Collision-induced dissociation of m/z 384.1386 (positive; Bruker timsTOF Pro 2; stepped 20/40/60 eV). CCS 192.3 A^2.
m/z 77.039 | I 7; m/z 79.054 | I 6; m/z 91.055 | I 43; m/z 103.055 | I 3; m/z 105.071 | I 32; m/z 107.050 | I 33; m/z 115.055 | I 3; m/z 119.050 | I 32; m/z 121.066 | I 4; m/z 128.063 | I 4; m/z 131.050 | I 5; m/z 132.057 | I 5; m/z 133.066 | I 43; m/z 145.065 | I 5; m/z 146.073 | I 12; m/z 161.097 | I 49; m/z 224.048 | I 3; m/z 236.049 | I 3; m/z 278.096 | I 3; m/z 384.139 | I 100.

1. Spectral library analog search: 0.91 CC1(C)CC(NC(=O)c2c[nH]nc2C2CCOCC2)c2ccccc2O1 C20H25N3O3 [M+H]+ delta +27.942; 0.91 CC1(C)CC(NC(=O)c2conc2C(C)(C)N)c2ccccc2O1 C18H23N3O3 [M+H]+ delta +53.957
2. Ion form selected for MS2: [M+H]+
3. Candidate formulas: C28H17NO (+0.8 ppm), C20H21N3O3S (+2.5 ppm), C11H20F2N7O4P (+8.0 ppm); 113 CHNOPSFCl formulas within 10 ppm
4. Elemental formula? C20H21N3O3S
5. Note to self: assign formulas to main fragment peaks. 161.097 C11H13O+; 133.066 C9H9O+; 119.050 C8H7O+; 107.050 C7H7O+; 105.071 C8H9+; 91.055 C7H7+; 79.054 C6H7+; 77.039 C6H5+
6. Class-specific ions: 91.055 = benzyl/tropylium; 77.039 = phenyl
7. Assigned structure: CS(=O)(=O)c1ccc2ncnc(NCc3ccccc3OC3CCC3)c2c1
